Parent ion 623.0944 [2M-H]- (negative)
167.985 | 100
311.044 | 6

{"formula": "C9H11F3N4O3S", "smiles": "O=C(Nc1nnc(C(F)(F)F)s1)NC1(CO)CCOC1", "instrument": "Bruker timsTOF Pro 2", "collision_energy": "60 eV", "ccs": "230.0"}
